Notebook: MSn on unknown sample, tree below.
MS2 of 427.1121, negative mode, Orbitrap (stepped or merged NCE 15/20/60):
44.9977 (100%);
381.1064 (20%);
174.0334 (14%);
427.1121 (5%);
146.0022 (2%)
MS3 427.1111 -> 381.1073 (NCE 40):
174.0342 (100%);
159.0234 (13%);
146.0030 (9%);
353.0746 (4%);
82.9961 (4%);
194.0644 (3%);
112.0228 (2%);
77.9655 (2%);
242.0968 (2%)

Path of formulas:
C17H23N4O5S2- -(CH2O2)-> C16H21N4O3S2-
1. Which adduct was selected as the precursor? [M+HCOO]-
2. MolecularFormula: C16H22N4O3S2
3. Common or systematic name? 1-[(1-ETHYL-1H-IMIDAZOL-4-YL)SULFONYL]-N-[(THIOPHEN-2-YL)METHYL]PIPERIDINE-4-CARBOXAMIDE
4. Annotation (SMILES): CCn1cnc(S(=O)(=O)N2CCC(C(=O)NCc3cccs3)CC2)c1
